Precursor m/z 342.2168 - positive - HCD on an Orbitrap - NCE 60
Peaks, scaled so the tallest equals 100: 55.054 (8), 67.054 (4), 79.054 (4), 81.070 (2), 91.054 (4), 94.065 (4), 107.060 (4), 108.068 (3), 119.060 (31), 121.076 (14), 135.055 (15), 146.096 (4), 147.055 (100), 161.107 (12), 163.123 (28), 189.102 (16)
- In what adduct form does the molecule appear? [M+H]+
- Chemical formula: C20H27N3O2
- Top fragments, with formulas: 189.102 C11H13N2O+, 163.123 C10H15N2+, 147.055 C8H7N2O+, 135.055 C7H7N2O+, 119.060 C7H7N2+
- Ring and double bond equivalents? 9
- Top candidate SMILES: O=C(Nc1ccccc1N1CCCC1)NC1C2CCOC2C12CCC2
